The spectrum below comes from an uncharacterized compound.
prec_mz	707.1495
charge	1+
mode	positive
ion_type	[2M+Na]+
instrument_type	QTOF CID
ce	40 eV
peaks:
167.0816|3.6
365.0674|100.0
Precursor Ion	C32H28N8NaO6S2+
Formula	C16H14N4O3S
Smiles	Cc1cc(C(=O)N2CSCC2C(=O)Nc2ccc(C#N)cc2)on1
